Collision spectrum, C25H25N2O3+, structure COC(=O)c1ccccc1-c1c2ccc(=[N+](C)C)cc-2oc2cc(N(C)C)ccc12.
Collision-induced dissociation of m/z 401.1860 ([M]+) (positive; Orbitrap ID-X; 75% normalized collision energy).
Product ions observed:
385.155 100
298.123 12
369.123 11
357.136 9
358.144 3
325.132 3
401.187 3
341.165 3
255.080 3
341.107 2
